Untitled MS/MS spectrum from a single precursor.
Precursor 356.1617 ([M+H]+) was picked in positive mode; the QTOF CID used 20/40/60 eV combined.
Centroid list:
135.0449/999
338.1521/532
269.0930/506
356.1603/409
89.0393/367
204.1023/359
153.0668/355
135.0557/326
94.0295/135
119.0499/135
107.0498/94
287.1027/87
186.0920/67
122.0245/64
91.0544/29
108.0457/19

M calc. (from [M+H]+): 356.1617 - 1.0073 = 355.1544 Da
Q: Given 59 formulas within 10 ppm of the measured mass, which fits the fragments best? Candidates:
C12H21N9O2S +1.5 ppm, 98%
C19H21N3O4 +3.4 ppm, 100%
C14H22ClN7O2 +5.8 ppm, 100%
C13H22N7O3P +6.3 ppm, 100%
Result: C19H21N3O4 (+3.4 ppm, RDBE 11). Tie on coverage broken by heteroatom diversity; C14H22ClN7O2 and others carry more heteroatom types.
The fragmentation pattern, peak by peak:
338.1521 C19H20N3O3+, loss of water (H2O)
269.0930 C15H13N2O3+, loss of C4H9NO
204.1023 C12H14NO2+, loss of C7H8N2O2
135.0449 C8H7O2+, loss of C11H15N3O2
89.0393 C7H5+, loss of C12H17N3O4
Possible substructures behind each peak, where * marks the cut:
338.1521 *Cc1cccc(C(=O)N2CCC(Oc3ccnc(C(=O)NC)c3)C2)c1
204.1023 *C1CCN(C(=O)c2cccc(CO)c2)C1
135.0449 *C(=O)c1cccc(CO)c1
89.0393 *Cc1cccc(*)c1
Best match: 4-({1-[3-(hydroxymethyl)benzoyl]pyrrolidin-3-yl}oxy)-N-methylpyridine-2-carboxamide (C19H21N3O4), SMILES CNC(=O)c1cc(OC2CCN(C(=O)c3cccc(CO)c3)C2)ccn1
